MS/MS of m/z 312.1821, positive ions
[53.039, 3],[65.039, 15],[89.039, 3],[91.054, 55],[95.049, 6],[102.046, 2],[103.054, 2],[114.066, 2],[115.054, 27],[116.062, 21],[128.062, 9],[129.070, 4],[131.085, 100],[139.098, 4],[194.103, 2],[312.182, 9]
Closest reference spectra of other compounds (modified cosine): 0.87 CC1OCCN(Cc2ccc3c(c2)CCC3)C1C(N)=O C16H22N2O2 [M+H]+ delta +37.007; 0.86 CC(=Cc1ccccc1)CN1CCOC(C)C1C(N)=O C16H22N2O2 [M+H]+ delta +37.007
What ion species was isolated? [M+H-H2O]+
Exact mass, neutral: 329.1852
Give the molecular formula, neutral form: C17H23N5O2
Formula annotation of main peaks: 131.085 C10H11+, 115.054 C9H7+, 91.054 C7H7+
Deduced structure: Cc1nc2n(n1)CCN(C(=O)NCc1ccc(C(C)(C)O)cc1)C2
Instrument: Orbitrap ID-X, MSn scans merged into one pseudo-MS2
CE: merged NCE 20/30/40/60
